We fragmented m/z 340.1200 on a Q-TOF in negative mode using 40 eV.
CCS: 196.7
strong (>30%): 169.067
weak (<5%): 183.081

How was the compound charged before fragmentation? [M-H]-. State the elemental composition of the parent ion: C19H18NO5-. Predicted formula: C19H19NO5. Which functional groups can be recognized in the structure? carboxylic acid; amide; benzene ring; morpholine. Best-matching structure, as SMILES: O=C(O)C1COCCN1C(=O)COc1ccccc1-c1ccccc1. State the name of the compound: 4-(2-{[1,1'-biphenyl]-2-yloxy}acetyl)morpholine-3-carboxylic acid.
